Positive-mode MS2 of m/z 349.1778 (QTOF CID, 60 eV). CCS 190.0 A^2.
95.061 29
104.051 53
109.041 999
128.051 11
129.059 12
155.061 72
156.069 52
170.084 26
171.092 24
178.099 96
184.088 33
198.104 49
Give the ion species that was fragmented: [M+H]+. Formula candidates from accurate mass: C19H20N6O (+1.9 ppm), C10H27Cl2FN8 (-4.2 ppm), C15H26ClFN4O2 (-6.6 ppm), C14H28F3O4P (+8.0 ppm), C20H25FO4 (-9.1 ppm); 54 CHNOPSFCl formulas within 10 ppm. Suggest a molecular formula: C19H20N6O. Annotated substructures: amide, benzene ring, piperazine, pyrazole, pyrimidine. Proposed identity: 4-[4-(1-methyl-1H-pyrazole-5-carbonyl)piperazin-1-yl]-2-phenylpyrimidine. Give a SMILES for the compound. Cn1nccc1C(=O)N1CCN(c2ccnc(-c3ccccc3)n2)CC1.
